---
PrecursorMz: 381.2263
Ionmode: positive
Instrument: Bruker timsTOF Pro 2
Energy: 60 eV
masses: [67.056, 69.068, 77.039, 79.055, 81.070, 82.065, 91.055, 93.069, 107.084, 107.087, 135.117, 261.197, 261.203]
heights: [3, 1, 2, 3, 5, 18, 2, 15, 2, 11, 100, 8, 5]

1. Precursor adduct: [M+Na]+
2. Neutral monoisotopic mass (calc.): 358.2369
3. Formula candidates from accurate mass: C20H30N4O2 (+0.6 ppm), C19H34O6 (+4.3 ppm), C13H27FN10O (+4.9 ppm), C12H31FN6O5 (+8.6 ppm), C17H34N4O2S (-8.8 ppm); 23 CHNOPSFCl formulas within 10 ppm
4. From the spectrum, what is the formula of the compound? C20H30N4O2
5. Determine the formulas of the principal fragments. 135.117 C10H15+; 93.069 C7H9+; 82.065 C5H8N+
6. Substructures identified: amide; tertiary amine; pyrrolidine
7. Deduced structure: CCc1nc(C2CCCN2CC(=O)NC2C3CC4CC(C3)CC2C4)no1
